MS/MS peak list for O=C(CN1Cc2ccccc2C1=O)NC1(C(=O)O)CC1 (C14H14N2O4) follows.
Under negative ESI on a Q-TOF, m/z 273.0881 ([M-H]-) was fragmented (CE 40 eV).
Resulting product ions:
- large (above 30% of base peak): 91.0551 [C7H7-] 100.0404 [C4H6NO2-] 144.0451 [C9H6NO-]
- medium (5-30%): 128.0504 [C9H6N-] 132.0444 [C8H6NO-] 146.0607 [C9H8NO-]
- small (below 5%): 131.0381 [C8H5NO-]
